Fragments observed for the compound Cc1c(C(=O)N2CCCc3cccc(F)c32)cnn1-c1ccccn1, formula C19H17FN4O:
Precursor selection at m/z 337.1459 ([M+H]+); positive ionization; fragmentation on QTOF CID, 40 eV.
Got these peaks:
* mz 78.0340 intensity 0.09 assignment C5H4N+
* mz 119.0607 intensity 0.03
* mz 136.0561 intensity 0.04 assignment C8H7FN+
* mz 145.0404 intensity 0.09 assignment C8H5N2O+
* mz 150.0357 intensity 0.12 assignment C8H5FNO+
* mz 150.0723 intensity 0.07 assignment C9H9FN+
* mz 160.0563 intensity 0.03 assignment C10H7FN+
* mz 178.0668 intensity 0.04 assignment C10H9FNO+
* mz 186.0671 intensity 1.00 assignment C10H8N3O+
Collision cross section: 176.2
